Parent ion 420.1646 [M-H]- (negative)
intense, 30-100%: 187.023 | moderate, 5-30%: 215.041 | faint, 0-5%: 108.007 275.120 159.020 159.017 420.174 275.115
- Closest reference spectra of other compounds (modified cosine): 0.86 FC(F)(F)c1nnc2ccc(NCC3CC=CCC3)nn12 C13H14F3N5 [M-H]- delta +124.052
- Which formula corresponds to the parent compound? C20H22F3N5O2
- What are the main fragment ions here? 187.023 C6H2F3N4-
- Neutral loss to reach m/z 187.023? C14H19NO2
- Proposed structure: CCOc1ccc(C2(CNc3ccc4nnc(C(F)(F)F)n4n3)CCOCC2)cc1
- MS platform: Bruker timsTOF Pro 2
- Which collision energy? 40 eV
- CCS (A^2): 199.7
